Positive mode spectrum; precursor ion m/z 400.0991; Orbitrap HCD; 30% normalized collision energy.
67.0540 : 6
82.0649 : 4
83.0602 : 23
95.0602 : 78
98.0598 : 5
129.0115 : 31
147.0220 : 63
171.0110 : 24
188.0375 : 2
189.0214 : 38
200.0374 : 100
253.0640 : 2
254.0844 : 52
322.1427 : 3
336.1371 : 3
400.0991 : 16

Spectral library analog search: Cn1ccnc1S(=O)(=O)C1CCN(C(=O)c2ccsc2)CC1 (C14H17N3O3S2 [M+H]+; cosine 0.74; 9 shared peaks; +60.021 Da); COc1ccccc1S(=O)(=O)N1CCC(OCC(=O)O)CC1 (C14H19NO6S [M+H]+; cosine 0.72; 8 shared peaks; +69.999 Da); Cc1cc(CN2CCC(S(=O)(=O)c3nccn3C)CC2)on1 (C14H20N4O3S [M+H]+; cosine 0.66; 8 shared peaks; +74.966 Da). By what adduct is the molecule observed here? [M+H]+. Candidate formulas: C9H22Cl2F2N7O2P (+0.1 ppm), C16H21N3O5S2 (-1.1 ppm), C14H22ClNO10 (-3.5 ppm), C11H17Cl2F2N9O (+4.3 ppm); 88 CHNOPSFCl formulas within 5 ppm. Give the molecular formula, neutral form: C16H21N3O5S2. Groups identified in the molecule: sulfone; methoxy; sulfonamide; benzene ring; piperidine; imidazole. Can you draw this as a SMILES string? COc1ccccc1S(=O)(=O)N1CCC(S(=O)(=O)c2nccn2C)CC1.
